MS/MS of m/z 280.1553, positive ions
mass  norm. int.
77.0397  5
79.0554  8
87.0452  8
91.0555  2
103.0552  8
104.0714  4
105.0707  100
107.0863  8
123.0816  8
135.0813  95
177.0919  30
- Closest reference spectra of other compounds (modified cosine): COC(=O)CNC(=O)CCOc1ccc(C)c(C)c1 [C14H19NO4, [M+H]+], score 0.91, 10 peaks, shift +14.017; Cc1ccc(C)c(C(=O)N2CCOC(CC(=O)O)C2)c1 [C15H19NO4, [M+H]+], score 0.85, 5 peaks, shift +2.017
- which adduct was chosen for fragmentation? [M+H]+
- Candidate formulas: C16H17N5 (-1.3 ppm), C15H21NO4 (+3.5 ppm), C10H22ClN5O2 (+6.5 ppm); 15 CHNOPSFCl formulas within 10 ppm
- Empirical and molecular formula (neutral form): C15H21NO4
- Annotated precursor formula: C15H22NO4+
- The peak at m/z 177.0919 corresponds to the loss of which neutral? C4H9NO2
- Determine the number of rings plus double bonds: 6
- Propose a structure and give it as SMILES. COC(=O)CCNC(=O)CCOc1cc(C)ccc1C
- Instrument: Bruker timsTOF Pro 2
- Collision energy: 40 eV
- Collision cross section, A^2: 170.0
